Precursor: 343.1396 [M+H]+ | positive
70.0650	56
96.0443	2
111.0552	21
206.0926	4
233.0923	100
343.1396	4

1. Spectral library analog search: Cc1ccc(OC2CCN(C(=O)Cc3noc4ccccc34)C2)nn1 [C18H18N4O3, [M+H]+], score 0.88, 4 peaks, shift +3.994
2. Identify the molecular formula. C17H18N4O4
3. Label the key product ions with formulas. 233.0923 C12H13N2O3+, 111.0552 C5H7N2O+, 70.0650 C4H8N+
4. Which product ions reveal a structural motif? 70.0650 = pyrrolinium (proline/pyrrolidine immonium)
5. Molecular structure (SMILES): Cc1nccc(OC2CCN(C(=O)Nc3ccc4c(c3)OCO4)C2)n1
6. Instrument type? Orbitrap ID-X
7. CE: NCE 20%
